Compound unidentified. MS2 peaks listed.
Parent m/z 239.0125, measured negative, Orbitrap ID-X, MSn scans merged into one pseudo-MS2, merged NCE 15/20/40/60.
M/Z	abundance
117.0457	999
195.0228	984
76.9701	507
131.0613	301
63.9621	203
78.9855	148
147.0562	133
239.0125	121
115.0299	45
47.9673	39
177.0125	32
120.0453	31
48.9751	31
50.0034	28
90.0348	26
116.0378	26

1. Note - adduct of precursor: [M-H]-
2. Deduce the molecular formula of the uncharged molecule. C9H8N2O4S
3. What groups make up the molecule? carboxylic acid; sulfone; pyridine; imidazole
4. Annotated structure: CS(=O)(=O)c1nc(C(=O)O)c2ccccn12
